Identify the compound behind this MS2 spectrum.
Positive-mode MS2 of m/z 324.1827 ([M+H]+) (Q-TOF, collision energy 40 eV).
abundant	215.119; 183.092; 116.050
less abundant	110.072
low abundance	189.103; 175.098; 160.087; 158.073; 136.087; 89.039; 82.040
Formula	C18H21N5O
Smiles	COC1CC(c2nc(C3CC3)n[nH]2)N(Cc2cccc(C#N)c2)C1
